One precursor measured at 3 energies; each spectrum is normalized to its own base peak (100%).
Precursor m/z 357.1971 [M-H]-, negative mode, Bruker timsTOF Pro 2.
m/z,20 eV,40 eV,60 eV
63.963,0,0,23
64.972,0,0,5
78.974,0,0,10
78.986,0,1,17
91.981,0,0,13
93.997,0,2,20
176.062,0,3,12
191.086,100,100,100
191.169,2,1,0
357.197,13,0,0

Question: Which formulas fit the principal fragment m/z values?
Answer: 191.086 C7H15N2O2S-; 176.062 C6H12N2O2S-; 93.997 CH4NO2S-; 91.981 CH2NO2S-; 78.986 CH3O2S-; 78.974 HNO2S-; 63.963 O2S-
Question: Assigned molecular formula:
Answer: C16H30N4O3S
Question: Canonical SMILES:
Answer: CS(=O)(=O)NCC1CCCN(C(=O)NC2CCN(C3CC3)CC2)C1
